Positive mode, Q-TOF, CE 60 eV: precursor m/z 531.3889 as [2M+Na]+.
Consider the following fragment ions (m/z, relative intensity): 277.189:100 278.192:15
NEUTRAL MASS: 254.1994
FORMULA: C14H26N2O2
